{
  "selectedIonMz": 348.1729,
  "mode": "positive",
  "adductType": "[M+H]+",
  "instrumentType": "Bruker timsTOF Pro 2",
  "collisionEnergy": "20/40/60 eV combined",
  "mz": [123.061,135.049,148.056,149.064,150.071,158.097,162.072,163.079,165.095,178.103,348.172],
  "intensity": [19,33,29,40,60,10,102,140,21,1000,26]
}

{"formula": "C18H22FN3O3", "smiles": "C1OCCC1(OC)c1nnc(CN2CCCc3ccc(F)c(C)c32)o1"}
